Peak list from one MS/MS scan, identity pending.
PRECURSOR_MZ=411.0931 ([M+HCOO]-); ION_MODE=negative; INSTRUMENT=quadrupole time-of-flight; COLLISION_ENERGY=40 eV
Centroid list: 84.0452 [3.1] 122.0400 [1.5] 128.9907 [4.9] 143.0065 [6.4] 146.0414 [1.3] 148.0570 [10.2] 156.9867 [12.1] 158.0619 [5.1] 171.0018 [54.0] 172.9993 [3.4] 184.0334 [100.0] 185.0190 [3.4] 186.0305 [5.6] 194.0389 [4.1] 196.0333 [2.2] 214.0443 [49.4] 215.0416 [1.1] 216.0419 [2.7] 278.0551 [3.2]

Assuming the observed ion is [M+HCOO]-, M is 411.0931 - 44.9982 = 366.0949 Da.
Elemental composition C18H17ClF2N2O2 (+0.6 ppm, RDBE 10), picked from 141 formulas within 10 ppm.
Explained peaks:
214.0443 C10H10ClFNO-, loss of C9H8FNO3
184.0334 C9H8ClFN-, loss of C10H10FNO4
171.0018 C8H5ClFO-, loss of C11H13FN2O3
156.9867 C7H3ClFO-, loss of C12H15FN2O3
148.0570 C9H7FN-, loss of C10H11ClFNO4
128.9907 C6H3ClF-, loss of C13H15FN2O4
84.0452 C4H6NO-, loss of C15H12ClF2NO3
The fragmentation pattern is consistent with O=C(NCc1ccc(F)cc1)N1CCOC(c2ccc(F)c(Cl)c2)C1, formula C18H17ClF2N2O2.
